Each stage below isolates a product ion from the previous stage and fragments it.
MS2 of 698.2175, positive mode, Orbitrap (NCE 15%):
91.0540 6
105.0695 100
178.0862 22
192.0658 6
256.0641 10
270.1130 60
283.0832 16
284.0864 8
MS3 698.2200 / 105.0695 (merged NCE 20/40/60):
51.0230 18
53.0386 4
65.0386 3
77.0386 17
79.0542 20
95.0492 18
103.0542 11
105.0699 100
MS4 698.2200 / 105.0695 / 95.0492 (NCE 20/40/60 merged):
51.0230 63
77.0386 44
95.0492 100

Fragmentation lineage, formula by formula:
C34H40N3O9S2+, minus C26H31N3O9S2 gives C8H9+
1. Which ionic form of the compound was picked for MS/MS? [M+NH4]+
2. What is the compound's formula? C34H36N2O9S2
3. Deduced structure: COC(=O)CN(c1ccc(CN(c2ccc(OCc3ccc(C)cc3)c(C(=O)OC)c2)S(=O)(=O)Cc2ccccc2)cc1)S(C)(=O)=O
4. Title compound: PTP1B-IN-2
